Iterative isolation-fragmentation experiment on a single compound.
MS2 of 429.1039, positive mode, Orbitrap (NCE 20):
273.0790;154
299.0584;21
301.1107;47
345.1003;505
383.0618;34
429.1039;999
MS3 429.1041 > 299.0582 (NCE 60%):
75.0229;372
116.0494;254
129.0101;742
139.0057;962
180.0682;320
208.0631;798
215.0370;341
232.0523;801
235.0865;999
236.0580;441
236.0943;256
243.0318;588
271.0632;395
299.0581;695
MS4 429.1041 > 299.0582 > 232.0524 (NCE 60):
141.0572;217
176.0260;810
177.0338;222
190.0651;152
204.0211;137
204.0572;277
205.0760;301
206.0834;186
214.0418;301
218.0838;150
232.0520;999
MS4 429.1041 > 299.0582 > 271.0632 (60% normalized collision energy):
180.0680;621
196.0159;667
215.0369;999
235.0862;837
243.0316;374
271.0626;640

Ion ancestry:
C22H22ClN2O3S+ -(C6H10OS)-> C16H12ClN2O2+ -(C3HNO)-> C13H11ClNO+
C22H22ClN2O3S+ -(C6H10OS)-> C16H12ClN2O2+ -(CO)-> C15H12ClN2O+
{"adduct": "[M+H]+", "formula": "C22H21ClN2O3S", "smiles": "CCOC(=O)C1=C(N)N(c2ccc(Cl)cc2)C2=C(C(=O)CCC2)C1c1cccs1"}
